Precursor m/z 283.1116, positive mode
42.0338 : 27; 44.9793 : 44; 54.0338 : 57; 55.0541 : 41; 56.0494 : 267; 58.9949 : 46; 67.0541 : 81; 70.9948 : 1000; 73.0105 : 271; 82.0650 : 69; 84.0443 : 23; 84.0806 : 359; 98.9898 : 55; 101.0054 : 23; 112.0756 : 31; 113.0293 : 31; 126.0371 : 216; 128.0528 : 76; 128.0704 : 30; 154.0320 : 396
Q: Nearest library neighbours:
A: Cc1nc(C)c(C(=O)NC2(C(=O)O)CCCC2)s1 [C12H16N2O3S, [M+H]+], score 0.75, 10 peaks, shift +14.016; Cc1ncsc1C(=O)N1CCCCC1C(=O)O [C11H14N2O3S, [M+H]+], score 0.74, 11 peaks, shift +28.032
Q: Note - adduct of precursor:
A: [M+H]+
Q: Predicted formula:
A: C13H18N2O3S
Q: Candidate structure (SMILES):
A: CCc1nc(C)c(C(=O)N2CCC(C)(C(=O)O)C2)s1
Q: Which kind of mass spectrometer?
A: Orbitrap ID-X
Q: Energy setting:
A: 60% (normalized)
